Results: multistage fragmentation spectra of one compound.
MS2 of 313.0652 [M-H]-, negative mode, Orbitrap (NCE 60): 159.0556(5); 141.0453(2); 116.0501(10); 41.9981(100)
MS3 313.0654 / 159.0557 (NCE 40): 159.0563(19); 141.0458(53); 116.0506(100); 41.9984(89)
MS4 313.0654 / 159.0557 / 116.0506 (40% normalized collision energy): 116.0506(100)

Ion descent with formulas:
C16H13N2O3S-, minus C7H6O2S gives C9H7N2O-, minus CHNO gives C8H6N-
MolecularFormula: C16H14N2O3S. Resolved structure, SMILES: O=C(O)CC(NC(=O)c1ccc2cc[nH]c2c1)c1cccs1. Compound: 3-[(1H-indol-6-yl)formamido]-3-(thiophen-2-yl)propanoic acid.
